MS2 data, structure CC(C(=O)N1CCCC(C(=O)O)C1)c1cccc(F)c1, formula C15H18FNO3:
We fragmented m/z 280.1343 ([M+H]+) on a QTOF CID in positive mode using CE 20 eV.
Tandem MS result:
84.0812 [0.15] C5H10N+
103.0546 [0.04] C8H7+
112.0763 [0.40] C6H10NO+
123.0609 [0.65] C8H8F+
130.0869 [1.00] C6H12NO2+
234.1296 [0.39] C14H17FNO+
262.1241 [0.42] C15H17FNO2+
280.1349 [0.80] C15H19FNO3+
Collision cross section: 160.2
